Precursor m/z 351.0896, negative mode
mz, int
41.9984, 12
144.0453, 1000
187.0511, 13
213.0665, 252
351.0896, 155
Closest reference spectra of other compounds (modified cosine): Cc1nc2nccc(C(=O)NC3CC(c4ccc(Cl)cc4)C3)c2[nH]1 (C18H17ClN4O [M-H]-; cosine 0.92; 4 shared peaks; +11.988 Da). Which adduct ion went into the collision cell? [M-H]-. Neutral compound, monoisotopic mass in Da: 352.0979. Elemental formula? C20H17ClN2O2. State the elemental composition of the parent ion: C20H16ClN2O2-. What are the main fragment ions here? 213.0665 C12H9N2O2-; 144.0453 C9H6NO-. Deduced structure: O=C(NC1CC(c2cccc(Cl)c2)C1)c1cc2ccccc2c(=O)[nH]1. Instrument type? Orbitrap ID-X. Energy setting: NCE 30%.
